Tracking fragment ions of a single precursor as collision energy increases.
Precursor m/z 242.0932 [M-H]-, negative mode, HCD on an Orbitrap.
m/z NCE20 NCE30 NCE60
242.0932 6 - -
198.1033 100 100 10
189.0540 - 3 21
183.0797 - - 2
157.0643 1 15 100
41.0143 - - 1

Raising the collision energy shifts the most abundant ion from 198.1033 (C12H12N3-) to 157.0643 (C9H7N3-).
Fragments: 198.1033 C12H12N3-; 157.0643 C9H7N3-
Formula: C13H13N3O2
Smiles: C1Cc2nnc(-c3ccccc3)n2CC1C(=O)O
Name: 3-phenyl-5H,6H,7H,8H-[1,2,4]triazolo[4,3-a]pyridine-6-carboxylic acid
